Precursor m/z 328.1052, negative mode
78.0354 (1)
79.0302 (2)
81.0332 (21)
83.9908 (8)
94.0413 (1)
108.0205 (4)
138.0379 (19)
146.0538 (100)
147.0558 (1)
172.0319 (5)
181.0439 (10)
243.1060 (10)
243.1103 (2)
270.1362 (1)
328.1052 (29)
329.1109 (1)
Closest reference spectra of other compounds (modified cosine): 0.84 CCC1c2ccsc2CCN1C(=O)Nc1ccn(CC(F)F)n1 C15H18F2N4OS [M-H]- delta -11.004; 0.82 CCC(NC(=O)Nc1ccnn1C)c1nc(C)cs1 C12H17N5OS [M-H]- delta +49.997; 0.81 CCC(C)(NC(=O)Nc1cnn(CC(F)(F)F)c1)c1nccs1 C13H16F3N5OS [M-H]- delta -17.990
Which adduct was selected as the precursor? [M-H]-
Which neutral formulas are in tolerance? C13H17F2N5OS (+0.9 ppm), C10H18F3N5O2S (-2.6 ppm), C17H22Cl2FN (+3.5 ppm); 52 CHNOPSFCl formulas within 10 ppm
Identify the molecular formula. C13H17F2N5OS
Structure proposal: CCC(C)(NC(=O)Nc1cnn(CC(F)F)c1)c1nccs1
Instrument: Bruker timsTOF Pro 2
Collision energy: 20/40/60 eV combined
Collision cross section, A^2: 177.7
